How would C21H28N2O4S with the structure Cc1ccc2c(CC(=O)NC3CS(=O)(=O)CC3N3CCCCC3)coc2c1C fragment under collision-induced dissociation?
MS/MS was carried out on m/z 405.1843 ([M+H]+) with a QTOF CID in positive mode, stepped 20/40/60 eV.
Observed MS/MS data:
strong (>30%): 159.0813 [C11H11O+] 405.1853 [C21H29N2O4S+]
medium (5-30%): 86.0968 [C5H12N+] 91.0549 [C7H7+] 131.0863 [C10H11+] 138.1285 [C9H16N+] 187.0762 [C12H11O2+] 320.0957 [C16H18NO4S+]
